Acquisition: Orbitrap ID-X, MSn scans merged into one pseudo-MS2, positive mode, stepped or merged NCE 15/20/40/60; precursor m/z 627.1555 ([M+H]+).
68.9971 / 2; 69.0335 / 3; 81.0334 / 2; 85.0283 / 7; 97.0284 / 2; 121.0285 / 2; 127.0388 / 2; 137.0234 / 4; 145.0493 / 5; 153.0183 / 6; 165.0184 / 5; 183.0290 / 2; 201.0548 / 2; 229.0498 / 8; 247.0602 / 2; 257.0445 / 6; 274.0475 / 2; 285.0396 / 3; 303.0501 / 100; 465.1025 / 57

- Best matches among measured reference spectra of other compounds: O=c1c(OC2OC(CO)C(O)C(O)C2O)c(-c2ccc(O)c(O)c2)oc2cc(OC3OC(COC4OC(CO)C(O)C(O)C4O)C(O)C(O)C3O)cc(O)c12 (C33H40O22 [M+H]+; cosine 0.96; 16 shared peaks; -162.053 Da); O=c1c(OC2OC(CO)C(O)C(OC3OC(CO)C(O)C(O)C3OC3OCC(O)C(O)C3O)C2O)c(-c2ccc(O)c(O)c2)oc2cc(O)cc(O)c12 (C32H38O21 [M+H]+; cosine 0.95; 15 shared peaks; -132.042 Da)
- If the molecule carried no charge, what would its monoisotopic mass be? 626.1483
- What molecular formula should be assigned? C27H30O17
- Hydrogen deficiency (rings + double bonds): 13
- Compound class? Flavonoid glycosides
- From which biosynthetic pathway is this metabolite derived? Shikimates and Phenylpropanoids / Flavonoids / Flavonols
- SMILES: O=c1c(OC2OC(CO)C(O)C(O)C2O)c(-c2ccc(OC3OC(CO)C(O)C(O)C3O)c(O)c2)oc2cc(O)cc(O)c12
- Annotated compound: Quercetin 3,4'-diglucoside
- Where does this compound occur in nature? Crocus antalyensis, Allium cepa, among others
